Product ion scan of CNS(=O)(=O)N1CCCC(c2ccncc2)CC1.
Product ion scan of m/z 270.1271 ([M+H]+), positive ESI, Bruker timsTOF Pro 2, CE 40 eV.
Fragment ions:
80.0505;20 [C5H6N+] 93.0582;8 [C6H7N+] 96.0817;4 [C6H10N+] 106.0660;36 [C7H8N+] 107.0610;5 107.0736;10 [C7H9N+] 118.0663;7 [C8H8N+] 119.0737;5 [C8H9N+] 120.0818;100 [C8H10N+] 132.0821;26 [C9H10N+] 134.0974;18 [C9H12N+] 146.0973;25 [C10H12N+] 147.0941;15 [C6H15N2S+] 175.1239;17 [C11H15N2+] 177.1393;48 [C11H17N2+] 270.1280;6 [C12H20N3O2S+]
CCS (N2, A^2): 155.8
